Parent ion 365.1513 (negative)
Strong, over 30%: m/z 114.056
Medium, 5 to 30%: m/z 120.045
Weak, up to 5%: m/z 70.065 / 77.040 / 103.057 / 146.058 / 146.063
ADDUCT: [M-H]-
CANDIDATE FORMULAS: C21H22N2O4 (+1.7 ppm), C10H25ClF2N6O4 (-2.2 ppm), C24H21F3 (-2.6 ppm); 80 CHNOPSFCl formulas within 10 ppm
FORMULA: C21H22N2O4
RDBE: 12
SMILES: O=C(CC(NC(=O)c1ccccc1)c1ccccc1)NCC1(C(=O)O)CC1
INSTRUMENT: Bruker timsTOF Pro 2
COLLISION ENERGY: 60 eV
CCS: 187.0
